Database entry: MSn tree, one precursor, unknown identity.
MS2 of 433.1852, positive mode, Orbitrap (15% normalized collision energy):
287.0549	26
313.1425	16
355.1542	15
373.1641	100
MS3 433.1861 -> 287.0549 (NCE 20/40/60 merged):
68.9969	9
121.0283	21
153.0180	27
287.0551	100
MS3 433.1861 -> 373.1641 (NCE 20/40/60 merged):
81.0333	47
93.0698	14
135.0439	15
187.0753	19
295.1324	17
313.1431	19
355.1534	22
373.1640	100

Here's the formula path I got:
C23H29O8+ -(C2H4O2)-> C21H25O6+
- How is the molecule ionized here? [M+H]+
- MolecularFormula: C23H28O8
- Identify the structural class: Lipids and lipid-like molecules > Prenol lipids
- Anyone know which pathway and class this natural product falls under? Terpenoids / Diterpenoids
- Name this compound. Salvinorin A
- Write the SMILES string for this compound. COC(=O)C1CC(OC(C)=O)C(=O)C2C1(C)CCC1C(=O)OC(c3ccoc3)CC12C
- Taxonomic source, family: Lamiaceae
